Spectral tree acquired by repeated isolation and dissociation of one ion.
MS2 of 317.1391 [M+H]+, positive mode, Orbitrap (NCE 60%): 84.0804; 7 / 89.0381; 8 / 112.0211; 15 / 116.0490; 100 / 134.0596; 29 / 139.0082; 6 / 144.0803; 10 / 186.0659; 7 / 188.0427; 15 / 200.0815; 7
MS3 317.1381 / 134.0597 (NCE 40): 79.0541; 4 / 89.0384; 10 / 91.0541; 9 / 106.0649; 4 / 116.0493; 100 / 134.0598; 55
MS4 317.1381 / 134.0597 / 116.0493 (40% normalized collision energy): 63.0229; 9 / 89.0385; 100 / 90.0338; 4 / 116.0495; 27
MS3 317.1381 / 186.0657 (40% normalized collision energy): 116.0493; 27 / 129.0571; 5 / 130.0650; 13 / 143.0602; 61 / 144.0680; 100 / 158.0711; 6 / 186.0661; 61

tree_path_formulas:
C19H17N4O+, minus C9H9N gives C10H8N3O+
{"formula": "C19H16N4O", "smiles": "N#Cc1ccccc1Cn1nc(C2CC2)n(-c2ccccc2)c1=O"}
